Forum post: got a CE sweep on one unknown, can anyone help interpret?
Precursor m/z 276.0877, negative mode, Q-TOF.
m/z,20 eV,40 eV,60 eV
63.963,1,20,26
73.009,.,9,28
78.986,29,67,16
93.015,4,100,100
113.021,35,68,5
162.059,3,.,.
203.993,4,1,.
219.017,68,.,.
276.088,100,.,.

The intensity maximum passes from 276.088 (C12H16F2NO2S-) at low energy to 93.015 (C6H2F-) at high energy.
{"adduct": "[M-H]-", "fragments": "219.017 C8H7F2NO2S-; 113.021 C6H3F2-; 93.015 C6H2F-; 78.986 CH3O2S-; 73.009 C6H-; 63.963 O2S-", "formula": "C12H17F2NO2S", "name": "N-[1-(2,4-difluorophenyl)-2,2-dimethylpropyl]methanesulfonamide", "smiles": "CC(C)(C)C(NS(C)(=O)=O)c1ccc(F)cc1F"}
